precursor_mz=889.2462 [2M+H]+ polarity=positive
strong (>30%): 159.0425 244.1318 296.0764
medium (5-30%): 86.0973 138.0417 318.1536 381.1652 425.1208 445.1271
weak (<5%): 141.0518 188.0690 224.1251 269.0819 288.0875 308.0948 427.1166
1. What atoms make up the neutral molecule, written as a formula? C17H19F3N6O3S
2. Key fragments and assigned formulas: 86.0973 C5H12N+
3. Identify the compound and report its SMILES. CC(C)CC(NS(=O)(=O)Cc1cccc(C(F)(F)F)c1)c1nc(-c2nnc[nH]2)no1
4. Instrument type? Bruker timsTOF Pro 2
5. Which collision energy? 60 eV
6. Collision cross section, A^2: 273.2
